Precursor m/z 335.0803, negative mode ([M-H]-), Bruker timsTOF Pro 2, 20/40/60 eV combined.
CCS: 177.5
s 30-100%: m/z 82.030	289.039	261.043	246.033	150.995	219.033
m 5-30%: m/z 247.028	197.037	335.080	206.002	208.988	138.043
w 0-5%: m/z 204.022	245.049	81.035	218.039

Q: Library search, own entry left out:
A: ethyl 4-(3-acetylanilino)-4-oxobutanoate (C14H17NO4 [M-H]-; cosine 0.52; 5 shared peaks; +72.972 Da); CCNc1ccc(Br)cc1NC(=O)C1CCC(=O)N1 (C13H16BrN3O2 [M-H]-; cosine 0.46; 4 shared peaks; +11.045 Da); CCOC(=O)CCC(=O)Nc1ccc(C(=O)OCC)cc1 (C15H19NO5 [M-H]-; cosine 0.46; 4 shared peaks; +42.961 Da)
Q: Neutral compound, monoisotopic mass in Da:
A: 336.0877
Q: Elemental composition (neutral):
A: C16H17ClN2O4
Q: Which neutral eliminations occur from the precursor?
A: C2H6O (ethanol) to 289.039
Q: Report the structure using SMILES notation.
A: c1(Cl)ccc(C(NC(=O)Cc2cc(C)on2)C(=O)OCC)cc1
Q: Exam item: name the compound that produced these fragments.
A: ethyl 2-(4-chlorophenyl)-2-[2-(5-methyl-1,2-oxazol-3-yl)acetamido]acetate
